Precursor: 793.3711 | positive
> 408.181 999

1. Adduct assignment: [2M+Na]+
2. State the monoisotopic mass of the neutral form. 385.1914
3. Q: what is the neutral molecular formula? C20H24FN5O2
4. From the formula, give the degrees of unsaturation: 11
5. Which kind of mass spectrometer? Bruker timsTOF Pro 2
6. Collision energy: 20/40/60 eV combined
7. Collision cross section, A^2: 275.5
